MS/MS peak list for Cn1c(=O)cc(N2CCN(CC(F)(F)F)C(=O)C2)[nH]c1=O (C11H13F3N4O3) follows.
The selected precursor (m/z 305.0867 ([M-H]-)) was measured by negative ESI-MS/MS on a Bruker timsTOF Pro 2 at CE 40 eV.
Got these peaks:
tall [> 30 %]: 180.0778 [C8H10N3O2-], 152.0463 [C6H6N3O2-], 125.0355 [C5H5N2O2-], 123.0198 [C5H3N2O2-], 180.0424 [C7H6N3O3-], 166.0616 [C7H8N3O2-], 125.0153
medium [5–30 %]: 123.0557
CCS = 165.6
